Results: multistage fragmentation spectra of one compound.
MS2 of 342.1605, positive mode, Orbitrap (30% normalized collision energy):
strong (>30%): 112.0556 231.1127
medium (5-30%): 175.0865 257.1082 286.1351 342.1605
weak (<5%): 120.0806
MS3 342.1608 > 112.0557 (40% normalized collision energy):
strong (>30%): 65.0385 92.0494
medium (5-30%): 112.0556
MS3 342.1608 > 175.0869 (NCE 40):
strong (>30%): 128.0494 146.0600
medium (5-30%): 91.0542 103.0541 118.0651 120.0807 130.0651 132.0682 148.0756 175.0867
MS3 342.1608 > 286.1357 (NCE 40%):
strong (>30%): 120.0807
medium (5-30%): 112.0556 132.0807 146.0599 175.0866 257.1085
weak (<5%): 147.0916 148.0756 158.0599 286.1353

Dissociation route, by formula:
C19H21FN3O2+ -(C13H14N2O2)-> C6H7FN+
C19H21FN3O2+ -(C9H10FNO)-> C10H11N2O+
C19H21FN3O2+ -(C3H4O)-> C16H17FN3O+
adduct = [M+H]+
formula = C19H20FN3O2
smiles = CCC(=O)N1CCc2ccc(NC(=O)Nc3ccccc3F)cc2C1
